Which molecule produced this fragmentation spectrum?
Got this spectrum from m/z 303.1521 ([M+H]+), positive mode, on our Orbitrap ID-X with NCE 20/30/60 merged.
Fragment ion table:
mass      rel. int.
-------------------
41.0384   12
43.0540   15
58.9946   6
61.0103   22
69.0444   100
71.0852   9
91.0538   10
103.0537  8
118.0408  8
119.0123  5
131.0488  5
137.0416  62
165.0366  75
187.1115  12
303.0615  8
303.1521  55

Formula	C17H22N2OS
Name	Neticonazole
Smiles	CCCCCOc1ccccc1C(=CSC)n1ccnc1
